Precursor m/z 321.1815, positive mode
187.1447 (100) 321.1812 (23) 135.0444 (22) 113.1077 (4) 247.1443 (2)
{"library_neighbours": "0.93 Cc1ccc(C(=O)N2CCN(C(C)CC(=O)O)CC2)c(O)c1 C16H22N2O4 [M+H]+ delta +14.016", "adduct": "[M+H]+", "formula": "C17H24N2O4", "groups": "ester, amide, phenol, methoxy, tertiary amine, benzene ring, piperazine", "smiles": "COC(=O)CCN1CCN(C(=O)c2cccc(C)c2O)C(C)C1", "instrument": "Bruker timsTOF Pro 2", "collision_energy": "20 eV", "ccs": "180.6"}
